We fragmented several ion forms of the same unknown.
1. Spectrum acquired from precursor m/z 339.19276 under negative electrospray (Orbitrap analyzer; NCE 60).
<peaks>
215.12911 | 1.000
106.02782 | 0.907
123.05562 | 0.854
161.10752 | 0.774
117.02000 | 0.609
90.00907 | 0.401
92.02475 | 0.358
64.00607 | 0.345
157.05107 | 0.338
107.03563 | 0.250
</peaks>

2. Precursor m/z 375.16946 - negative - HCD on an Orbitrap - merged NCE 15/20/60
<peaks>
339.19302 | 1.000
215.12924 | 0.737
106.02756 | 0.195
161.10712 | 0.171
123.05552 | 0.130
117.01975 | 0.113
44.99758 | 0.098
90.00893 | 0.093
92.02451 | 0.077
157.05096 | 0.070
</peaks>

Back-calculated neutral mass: 340.2000 from 339.19276 as [M-H]-, 340.2001 from 375.16946 as [M+Cl]-.
Anyone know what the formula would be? C18H24N6O. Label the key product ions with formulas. from the [M+Cl]- precursor, 339.19302 C18H23N6O-, 215.12924 C12H15N4-, 117.01975 C5HN4-, 106.02756 C4H2N4-, 90.00893 C4N3-. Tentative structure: CCCC(CCC)C(=O)Nc1c(C#N)cnn1-c1nc(C)cc(C)n1. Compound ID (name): N-[1-(4,6-dimethylpyrimidin-2-yl)-4-cyanopyrazol-5-yl]-2-propylpentanamide.
